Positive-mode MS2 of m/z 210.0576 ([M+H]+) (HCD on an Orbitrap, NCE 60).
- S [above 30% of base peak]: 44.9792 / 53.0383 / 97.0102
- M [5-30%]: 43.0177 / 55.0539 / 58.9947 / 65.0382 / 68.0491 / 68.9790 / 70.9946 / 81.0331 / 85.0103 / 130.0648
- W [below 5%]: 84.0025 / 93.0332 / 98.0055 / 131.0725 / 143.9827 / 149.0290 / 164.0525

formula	C10H11NO2S
smiles	O=C(O)c1sc(C2CC2)nc1C1CC1
